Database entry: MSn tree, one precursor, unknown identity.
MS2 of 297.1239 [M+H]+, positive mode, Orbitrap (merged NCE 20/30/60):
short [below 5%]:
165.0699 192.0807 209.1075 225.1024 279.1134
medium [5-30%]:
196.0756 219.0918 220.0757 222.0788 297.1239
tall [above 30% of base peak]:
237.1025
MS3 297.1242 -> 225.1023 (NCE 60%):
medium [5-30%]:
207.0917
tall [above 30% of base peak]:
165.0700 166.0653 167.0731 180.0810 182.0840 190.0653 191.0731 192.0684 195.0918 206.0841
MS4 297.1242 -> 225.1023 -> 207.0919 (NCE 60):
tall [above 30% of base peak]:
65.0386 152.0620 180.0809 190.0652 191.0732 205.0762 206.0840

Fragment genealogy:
C17H17N2O3+ -(C3H4O2)-> C14H13N2O+ -(H2O)-> C14H11N2+
Which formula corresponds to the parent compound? C17H16N2O3
Which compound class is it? Indoles and derivatives / Indolines
Best-matching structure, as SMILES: Cc1c[nH]c(C=C2C(=O)Nc3ccccc32)c1CCC(=O)O
